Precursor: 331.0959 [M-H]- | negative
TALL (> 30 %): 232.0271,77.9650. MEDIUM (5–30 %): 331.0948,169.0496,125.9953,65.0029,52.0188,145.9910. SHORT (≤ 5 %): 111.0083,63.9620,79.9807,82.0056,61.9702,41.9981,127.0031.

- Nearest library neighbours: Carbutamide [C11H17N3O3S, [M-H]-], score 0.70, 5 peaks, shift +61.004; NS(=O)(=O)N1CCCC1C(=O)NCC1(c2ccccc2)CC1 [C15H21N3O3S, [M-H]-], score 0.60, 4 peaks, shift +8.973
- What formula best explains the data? C13H20N2O6S
- Seeing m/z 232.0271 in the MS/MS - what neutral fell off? C5H9NO
- Assigned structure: CCCCNC(=O)NS(=O)(=O)c1ccc(C(=O)OC(C)C)o1
- Common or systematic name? isopropyl 5-({[(butylamino)carbonyl]amino}sulfonyl)-2-furoate
- Instrument: Orbitrap ID-X, MSn scans merged into one pseudo-MS2
- CE: merged NCE 20/30/40/60
